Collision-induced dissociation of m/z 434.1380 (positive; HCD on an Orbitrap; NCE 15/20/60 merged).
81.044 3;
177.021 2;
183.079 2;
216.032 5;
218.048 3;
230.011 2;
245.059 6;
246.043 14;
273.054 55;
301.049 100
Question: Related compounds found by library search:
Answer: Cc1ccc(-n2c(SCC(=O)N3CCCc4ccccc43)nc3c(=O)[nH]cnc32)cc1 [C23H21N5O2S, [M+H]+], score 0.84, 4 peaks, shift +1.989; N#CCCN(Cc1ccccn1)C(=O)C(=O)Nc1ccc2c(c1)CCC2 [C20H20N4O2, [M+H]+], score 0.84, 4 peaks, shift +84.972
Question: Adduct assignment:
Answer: [M+H]+
Question: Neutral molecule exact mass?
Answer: 433.1306
Question: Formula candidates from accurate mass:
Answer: C23H20ClN5O2 (+0.4 ppm), C13H20FN9O5S (+3.5 ppm), C18H28ClF4NS2 (+4.5 ppm); 103 CHNOPSFCl formulas within 5 ppm
Question: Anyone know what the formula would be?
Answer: C23H20ClN5O2
Question: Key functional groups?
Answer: amide, benzene ring, pyrazole, aryl chloride
Question: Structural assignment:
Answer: Cc1nn(CC(=O)N2CCCc3ccccc32)c(=O)c2c1cnn2-c1cccc(Cl)c1
